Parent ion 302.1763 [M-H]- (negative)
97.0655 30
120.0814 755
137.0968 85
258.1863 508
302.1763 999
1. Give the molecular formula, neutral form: C18H25NO3
2. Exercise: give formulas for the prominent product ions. 258.1863 C17H24NO-; 137.0968 C9H13O-; 120.0814 C8H10N-; 97.0655 C6H9O-
3. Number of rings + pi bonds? 7
4. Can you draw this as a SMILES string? c1(C)cc(NC(=O)C2CCC(C)(C(=O)O)C2(C)C)ccc1C
5. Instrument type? Orbitrap ID-X
6. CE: NCE 20/45/60 merged
